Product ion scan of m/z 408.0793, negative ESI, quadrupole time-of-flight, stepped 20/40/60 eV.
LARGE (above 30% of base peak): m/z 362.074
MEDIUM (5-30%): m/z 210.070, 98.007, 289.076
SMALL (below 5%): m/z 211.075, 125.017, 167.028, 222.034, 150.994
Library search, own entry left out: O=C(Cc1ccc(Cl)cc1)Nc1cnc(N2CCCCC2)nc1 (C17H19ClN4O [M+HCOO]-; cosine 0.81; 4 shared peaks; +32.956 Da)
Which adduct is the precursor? [M+HCOO]-
Q: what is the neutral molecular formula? C17H18ClN3O2S
Structure, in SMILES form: Cc1nscc1C(=O)N1CCN(C(=O)Cc2cccc(Cl)c2)CC1
